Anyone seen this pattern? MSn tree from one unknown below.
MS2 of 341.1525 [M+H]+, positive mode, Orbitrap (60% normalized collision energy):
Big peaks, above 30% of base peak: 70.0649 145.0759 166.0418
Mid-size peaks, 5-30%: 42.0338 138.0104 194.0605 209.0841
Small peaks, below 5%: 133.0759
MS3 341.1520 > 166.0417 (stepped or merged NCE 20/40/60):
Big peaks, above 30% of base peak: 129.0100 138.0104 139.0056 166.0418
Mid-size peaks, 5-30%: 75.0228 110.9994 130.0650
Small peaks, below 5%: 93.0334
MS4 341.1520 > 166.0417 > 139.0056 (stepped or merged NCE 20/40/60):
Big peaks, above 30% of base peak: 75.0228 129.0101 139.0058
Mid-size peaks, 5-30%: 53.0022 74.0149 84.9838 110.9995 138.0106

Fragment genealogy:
C19H22ClN4+ -(C10H13N3)-> C9H9ClN+
Q: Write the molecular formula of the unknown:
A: C19H21ClN4
Q: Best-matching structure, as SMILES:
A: Cn1c(CN2CCN(c3cccc(Cl)c3)CC2)nc2ccccc21
